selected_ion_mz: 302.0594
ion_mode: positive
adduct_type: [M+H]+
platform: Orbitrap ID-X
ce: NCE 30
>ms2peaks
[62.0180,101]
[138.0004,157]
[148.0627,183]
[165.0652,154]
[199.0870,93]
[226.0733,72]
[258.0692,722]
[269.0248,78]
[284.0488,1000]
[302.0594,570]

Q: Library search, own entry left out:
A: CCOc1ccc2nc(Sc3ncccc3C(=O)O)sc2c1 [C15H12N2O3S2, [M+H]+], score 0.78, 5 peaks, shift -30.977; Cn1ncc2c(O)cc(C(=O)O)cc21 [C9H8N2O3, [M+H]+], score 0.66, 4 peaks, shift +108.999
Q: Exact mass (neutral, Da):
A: 301.0521
Q: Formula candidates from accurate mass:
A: C14H11N3O3S (0.0 ppm), C12H5F2N7O (-0.8 ppm), C14H8F5NO (-1.6 ppm), C8H12N7O2PS (+3.5 ppm); 27 CHNOPSFCl formulas within 5 ppm
Q: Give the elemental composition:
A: C14H11N3O3S
Q: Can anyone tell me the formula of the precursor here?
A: C14H12N3O3S+
Q: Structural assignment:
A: [nH]1c(Sc2ncccc2C(=O)O)nc2ccc(OC)cc12
